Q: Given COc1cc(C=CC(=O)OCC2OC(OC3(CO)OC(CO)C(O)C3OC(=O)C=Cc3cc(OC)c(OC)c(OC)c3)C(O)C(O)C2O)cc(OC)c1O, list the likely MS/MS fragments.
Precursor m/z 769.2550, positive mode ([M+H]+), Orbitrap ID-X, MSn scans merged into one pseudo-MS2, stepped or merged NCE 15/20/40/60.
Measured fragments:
* 65.0384[29%]
* 76.0307[8%] [C6H4+]
* 89.0384[17%] [C7H5+]
* 91.0541[77%] [C7H7+]
* 102.0462[13%] [C8H6+]
* 107.0489[8%] [C7H7O+]
* 119.0489[41%] [C8H7O+]
* 135.0439[8%] [C8H7O2+]
* 147.0438[40%] [C9H7O2+]
* 162.0674[9%] [C10H10O2+]
* 163.0389[17%] [C9H7O3+]
* 175.0389[96%] [C10H7O3+]
* 190.0622[29%] [C11H10O3+]
* 193.0857[22%] [C11H13O3+]
* 206.0573[10%] [C11H10O4+]
* 207.0652[100%] [C11H11O4+]
* 221.0809[94%] [C12H13O4+]
* 369.1175[19%] [C17H21O9+]
* 383.1336[57%] [C18H23O9+]
* 387.1279[9%] [C17H23O10+]
